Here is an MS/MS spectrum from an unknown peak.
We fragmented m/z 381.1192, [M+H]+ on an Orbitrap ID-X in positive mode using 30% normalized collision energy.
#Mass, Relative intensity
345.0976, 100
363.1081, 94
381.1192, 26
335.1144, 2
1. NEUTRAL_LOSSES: H2O (water) to 363.1081; H4O2 (two waters) to 345.0976
2. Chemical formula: C19H16N4O5
3. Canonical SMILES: O=C(O)Cc1ccc(Nc2nccc(Nc3ccc(O)c(C(=O)O)c3)n2)cc1
